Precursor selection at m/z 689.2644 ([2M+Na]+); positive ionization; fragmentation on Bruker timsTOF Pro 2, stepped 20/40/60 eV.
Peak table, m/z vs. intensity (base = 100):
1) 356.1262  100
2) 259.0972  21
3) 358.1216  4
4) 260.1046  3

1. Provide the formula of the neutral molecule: C14H19N7OS
2. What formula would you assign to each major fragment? 356.1262 C14H19N7NaOS+
